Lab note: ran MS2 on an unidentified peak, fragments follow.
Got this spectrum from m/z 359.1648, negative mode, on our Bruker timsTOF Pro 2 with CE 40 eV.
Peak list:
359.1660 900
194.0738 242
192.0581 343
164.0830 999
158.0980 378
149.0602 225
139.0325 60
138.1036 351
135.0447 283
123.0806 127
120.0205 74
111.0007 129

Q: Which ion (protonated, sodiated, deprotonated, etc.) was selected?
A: [M-H]-
Q: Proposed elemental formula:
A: C19H25ClN4O
Q: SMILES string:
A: N1(C(=O)Nc2cc(CCC)nn2C)CCC(c2ccc(Cl)cc2)CC1
